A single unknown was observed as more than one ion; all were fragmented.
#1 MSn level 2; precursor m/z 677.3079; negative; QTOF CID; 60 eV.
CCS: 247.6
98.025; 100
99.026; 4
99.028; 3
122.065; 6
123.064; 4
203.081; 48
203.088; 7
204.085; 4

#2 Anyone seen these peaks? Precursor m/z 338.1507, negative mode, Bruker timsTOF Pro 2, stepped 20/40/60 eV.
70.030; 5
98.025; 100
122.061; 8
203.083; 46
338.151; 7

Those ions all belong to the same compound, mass 339.1576 from 677.3079 as [2M-H]-, 339.1580 from 338.1507 as [M-H]-.
formula	C19H21N3O3
fragments	from the [2M-H]- precursor, 203.081 C11H11N2O2-, 98.025 C4H4NO2-
smiles	Cc1cc(C)c(CNC(=O)C2CC(=O)N(c3ccccc3)C2)c(=O)[nH]1
